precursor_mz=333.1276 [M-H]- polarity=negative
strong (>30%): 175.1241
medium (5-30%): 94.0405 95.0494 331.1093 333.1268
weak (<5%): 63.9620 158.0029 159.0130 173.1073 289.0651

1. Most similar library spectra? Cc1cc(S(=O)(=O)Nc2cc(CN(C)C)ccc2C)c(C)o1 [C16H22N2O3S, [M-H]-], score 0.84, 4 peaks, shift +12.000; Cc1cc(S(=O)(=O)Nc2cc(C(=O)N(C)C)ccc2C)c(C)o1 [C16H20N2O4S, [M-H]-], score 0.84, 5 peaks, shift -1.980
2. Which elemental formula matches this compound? C17H22N2O3S
3. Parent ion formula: C17H21N2O3S-
4. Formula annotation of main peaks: 289.0651 C14H13N2O3S-; 175.1241 C11H15N2-; 173.1073 C11H13N2-; 159.0130 C6H7O3S-; 95.0494 C6H7O-; 94.0405 C6H6O-; 63.9620 O2S-
5. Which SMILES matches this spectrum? CCCN1Cc2cccc(NS(=O)(=O)c3cc(C)oc3C)c2C1
6. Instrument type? Bruker timsTOF Pro 2
7. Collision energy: 40 eV
8. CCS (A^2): 195.9
